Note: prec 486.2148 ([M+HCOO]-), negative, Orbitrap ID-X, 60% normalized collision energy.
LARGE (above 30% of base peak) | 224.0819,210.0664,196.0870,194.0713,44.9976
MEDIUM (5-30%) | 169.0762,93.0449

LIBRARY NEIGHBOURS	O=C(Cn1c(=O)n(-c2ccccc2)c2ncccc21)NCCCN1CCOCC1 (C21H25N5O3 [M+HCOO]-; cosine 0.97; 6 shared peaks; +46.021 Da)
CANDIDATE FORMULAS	C26H27N5O2 (+0.3 ppm), C17H36ClN5O4S (-2.4 ppm), C21H35F4NS2 (+4.3 ppm), C19H32FN7S2 (+4.8 ppm); 53 CHNOPSFCl formulas within 5 ppm
FORMULA	C26H27N5O2
FRAGMENTS	224.0819 C13H10N3O-; 210.0664 C12H8N3O-
NAME	N-(1-BENZYLPIPERIDIN-4-YL)-2-{2-OXO-3-PHENYL-1H,2H,3H-IMIDAZO[4,5-B]PYRIDIN-1-YL}ACETAMIDE
SMILES	O=C(Cn1c(=O)n(-c2ccccc2)c2ncccc21)NC1CCN(Cc2ccccc2)CC1
